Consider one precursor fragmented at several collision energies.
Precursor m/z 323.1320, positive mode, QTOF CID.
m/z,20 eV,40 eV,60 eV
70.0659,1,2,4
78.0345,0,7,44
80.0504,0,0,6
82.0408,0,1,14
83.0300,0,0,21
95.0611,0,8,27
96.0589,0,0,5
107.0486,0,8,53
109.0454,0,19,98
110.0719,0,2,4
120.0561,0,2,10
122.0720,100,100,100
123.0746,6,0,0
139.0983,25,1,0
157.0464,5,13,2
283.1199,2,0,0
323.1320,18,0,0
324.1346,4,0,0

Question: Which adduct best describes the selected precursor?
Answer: [M+H]+
Question: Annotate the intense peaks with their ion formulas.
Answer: 157.0464 C8H7F2O+, 139.0983 C6H11N4+, 107.0486 C7H7O+
Question: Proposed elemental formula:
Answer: C15H16F2N4O2
Question: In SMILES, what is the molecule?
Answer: O=C(Cc1ccccc1OC(F)F)NC1(c2nnc[nH]2)CCC1
